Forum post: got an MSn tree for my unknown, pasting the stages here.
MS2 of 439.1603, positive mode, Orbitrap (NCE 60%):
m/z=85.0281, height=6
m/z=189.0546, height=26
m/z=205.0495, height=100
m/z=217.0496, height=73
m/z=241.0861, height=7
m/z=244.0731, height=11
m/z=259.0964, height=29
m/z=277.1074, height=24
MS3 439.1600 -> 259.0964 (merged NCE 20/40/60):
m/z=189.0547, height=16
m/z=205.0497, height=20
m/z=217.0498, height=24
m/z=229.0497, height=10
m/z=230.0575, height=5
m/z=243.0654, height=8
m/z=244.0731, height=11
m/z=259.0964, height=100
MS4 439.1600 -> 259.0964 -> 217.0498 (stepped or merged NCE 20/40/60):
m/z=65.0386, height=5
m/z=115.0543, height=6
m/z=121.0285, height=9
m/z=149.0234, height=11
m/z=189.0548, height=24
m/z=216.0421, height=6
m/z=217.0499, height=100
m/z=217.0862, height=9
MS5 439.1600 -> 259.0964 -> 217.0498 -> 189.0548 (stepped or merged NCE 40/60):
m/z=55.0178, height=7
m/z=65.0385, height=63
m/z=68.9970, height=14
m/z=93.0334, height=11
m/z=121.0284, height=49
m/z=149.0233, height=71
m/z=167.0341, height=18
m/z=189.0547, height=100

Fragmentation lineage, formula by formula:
C21H27O10+ -(C6H12O6)-> C15H15O4+ -(C3H6)-> C12H9O4+ -(CO)-> C11H9O3+
{"adduct": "[M+H]+", "formula": "C21H26O10", "np_class": "Polyketides / Chromanes / Chromones", "smiles": "Cc1cc(=O)c2c(O)c3c(cc2o1)OC(C(C)(C)OC1OC(CO)C(O)C(O)C1O)C3", "name": "Monnieriside g", "reported_from": "Cnidium monnieri"}
